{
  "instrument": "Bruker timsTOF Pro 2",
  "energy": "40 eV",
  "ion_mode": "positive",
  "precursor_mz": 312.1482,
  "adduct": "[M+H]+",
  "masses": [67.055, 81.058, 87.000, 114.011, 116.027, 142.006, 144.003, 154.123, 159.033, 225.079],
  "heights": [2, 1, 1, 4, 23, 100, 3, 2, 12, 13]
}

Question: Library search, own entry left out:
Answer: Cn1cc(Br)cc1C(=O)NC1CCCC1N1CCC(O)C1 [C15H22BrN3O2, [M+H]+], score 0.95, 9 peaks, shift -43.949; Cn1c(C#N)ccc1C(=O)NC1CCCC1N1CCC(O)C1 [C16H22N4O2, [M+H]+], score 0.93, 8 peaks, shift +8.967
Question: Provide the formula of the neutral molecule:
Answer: C15H22ClN3O2
Question: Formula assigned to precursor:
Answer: C15H23ClN3O2+
Question: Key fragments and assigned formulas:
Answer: 225.079 C11H14ClN2O+; 159.033 C6H8ClN2O+; 142.006 C6H5ClNO+; 116.027 C5H7ClN+; 114.011 C5H5ClN+
Question: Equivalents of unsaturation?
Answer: 6
Question: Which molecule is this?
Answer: 4-chloro-N-[(1R,2S)-2-(3-hydroxypyrrolidin-1-yl)cyclopentyl]-1-methyl-1H-pyrrole-2-carboxamide
Question: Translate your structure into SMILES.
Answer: Cn1cc(Cl)cc1C(=O)NC1CCCC1N1CCC(O)C1
